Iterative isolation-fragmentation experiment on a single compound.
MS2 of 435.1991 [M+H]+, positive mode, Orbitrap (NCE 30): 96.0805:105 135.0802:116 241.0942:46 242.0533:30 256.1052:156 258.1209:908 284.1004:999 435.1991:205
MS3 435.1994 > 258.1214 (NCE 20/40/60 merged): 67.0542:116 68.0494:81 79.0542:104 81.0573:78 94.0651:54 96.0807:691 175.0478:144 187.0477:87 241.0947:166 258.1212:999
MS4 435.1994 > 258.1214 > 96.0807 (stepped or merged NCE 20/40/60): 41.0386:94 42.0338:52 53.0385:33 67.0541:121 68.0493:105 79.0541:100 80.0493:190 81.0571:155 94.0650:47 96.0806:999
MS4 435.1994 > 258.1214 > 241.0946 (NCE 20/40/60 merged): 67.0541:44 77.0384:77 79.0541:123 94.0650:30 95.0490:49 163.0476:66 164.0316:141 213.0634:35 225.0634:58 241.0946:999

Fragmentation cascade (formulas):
C22H26F3N4O2+ -(C10H11NO2)-> C12H15F3N3+ -(C6H5F3N2)-> C6H10N+
C22H26F3N4O2+ -(C10H11NO2)-> C12H15F3N3+ -(H3N)-> C12H12F3N2+
Formula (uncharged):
C22H25F3N4O2
Q: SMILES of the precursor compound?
COc1ccc(CCNC(=O)N2CCC3CN(c4ccc(C(F)(F)F)cn4)CC32)cc1
Compound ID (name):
N-[2-(4-methoxyphenyl)ethyl]-5-[5-(trifluoromethyl)pyridin-2-yl]-octahydropyrrolo[3,4-b]pyrrole-1-carboxamide
